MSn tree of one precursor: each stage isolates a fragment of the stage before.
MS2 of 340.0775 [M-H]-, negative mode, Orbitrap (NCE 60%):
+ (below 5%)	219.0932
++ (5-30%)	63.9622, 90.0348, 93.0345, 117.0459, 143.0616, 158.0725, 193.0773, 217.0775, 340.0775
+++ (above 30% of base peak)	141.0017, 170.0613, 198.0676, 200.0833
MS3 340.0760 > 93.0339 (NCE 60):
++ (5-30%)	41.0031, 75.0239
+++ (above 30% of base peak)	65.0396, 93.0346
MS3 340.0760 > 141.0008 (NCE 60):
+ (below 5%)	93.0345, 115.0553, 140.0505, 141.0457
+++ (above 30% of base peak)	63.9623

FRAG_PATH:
C17H14N3O3S- -(C11H9N3O)-> C6H5O2S-
What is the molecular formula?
C17H15N3O3S
Annotated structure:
Cn1nc(-c2ccccc2NS(=O)(=O)c2ccccc2)ccc1=O
